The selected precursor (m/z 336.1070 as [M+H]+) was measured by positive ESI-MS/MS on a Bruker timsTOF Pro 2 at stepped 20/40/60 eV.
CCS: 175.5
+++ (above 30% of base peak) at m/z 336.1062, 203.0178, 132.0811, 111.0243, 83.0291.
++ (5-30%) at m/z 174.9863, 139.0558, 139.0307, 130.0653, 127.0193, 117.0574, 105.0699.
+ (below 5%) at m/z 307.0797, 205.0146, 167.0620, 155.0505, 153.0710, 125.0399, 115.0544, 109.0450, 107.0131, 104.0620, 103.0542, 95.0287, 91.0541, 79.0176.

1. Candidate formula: C17H18FNO3S
2. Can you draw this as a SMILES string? O=S(=O)(c1ccc(F)c(OCC)c1)N1CCc2ccccc2C1
